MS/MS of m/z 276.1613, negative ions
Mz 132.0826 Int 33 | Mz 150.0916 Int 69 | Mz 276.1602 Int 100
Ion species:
[M-H]-
Assigned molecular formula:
C16H23NO3
Fragment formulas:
150.0916 C9H12NO-, 132.0826 C9H10N-
Structure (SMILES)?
C(O)c1cc(NC(=O)C2(O)CCCCC2)c(C)cc1C
Instrument:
Bruker timsTOF Pro 2
CE:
20/40/60 eV combined
Collision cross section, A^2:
181.7
